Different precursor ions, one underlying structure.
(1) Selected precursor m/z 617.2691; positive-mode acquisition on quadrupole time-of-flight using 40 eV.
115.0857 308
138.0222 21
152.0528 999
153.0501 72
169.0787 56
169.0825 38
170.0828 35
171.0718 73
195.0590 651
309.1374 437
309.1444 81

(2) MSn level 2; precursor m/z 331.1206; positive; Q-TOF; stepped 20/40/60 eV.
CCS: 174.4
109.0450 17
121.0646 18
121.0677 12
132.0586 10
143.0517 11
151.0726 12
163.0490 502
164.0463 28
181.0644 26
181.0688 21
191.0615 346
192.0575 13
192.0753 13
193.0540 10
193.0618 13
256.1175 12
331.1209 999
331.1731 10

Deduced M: 308.1309 from 617.2691 as [2M+H]+, 308.1314 from 331.1206 as [M+Na]+.
Question: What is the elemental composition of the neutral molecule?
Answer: C14H20N4O2S
Question: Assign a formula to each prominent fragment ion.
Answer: from the [2M+H]+ precursor, 309.1374 C14H21N4O2S+; 195.0590 C9H11N2OS+; 152.0528 C8H10NS+; 115.0857 C5H11N2O+
Question: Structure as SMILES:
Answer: Cc1csc(C(NC(=O)NC2CCN(C)C2=O)C2CC2)n1
